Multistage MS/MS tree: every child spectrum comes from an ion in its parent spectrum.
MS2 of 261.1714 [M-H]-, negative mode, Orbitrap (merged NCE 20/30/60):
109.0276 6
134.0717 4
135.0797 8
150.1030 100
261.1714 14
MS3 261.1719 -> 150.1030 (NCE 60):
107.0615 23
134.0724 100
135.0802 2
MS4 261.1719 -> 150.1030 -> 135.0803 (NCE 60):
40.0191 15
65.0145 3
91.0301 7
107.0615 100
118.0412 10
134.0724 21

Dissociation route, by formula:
C14H21N4O- -(C6H9NO)-> C8H12N3- -(CH3)-> C7H9N3-
FORMULA: C14H22N4O
NAME: 1-(2-tert-butylpyrimidin-5-yl)-3-(3-methylcyclobutyl)urea
SMILES: CC(C)(C)c1ncc(NC(=O)NC2CC(C)C2)cn1
